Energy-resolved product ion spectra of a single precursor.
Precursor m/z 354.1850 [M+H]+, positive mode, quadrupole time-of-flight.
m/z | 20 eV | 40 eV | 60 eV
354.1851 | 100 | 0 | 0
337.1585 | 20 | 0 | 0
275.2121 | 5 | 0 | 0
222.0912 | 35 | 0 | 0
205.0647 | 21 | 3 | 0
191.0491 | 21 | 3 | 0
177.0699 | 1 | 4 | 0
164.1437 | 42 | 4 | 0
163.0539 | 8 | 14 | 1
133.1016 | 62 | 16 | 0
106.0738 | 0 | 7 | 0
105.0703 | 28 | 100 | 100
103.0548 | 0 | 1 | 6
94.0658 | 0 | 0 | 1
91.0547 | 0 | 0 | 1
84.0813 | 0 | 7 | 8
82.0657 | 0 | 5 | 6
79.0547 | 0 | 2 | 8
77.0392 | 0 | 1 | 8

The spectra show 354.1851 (C17H28N3O3S+) as the strongest signal at low energy, with 105.0703 (C8H9+) taking its place at high energy.
{"formula": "C17H27N3O3S", "smiles": "Cc1ccccc1CC(C)N(C)C(=O)C1CCN(S(N)(=O)=O)CC1"}
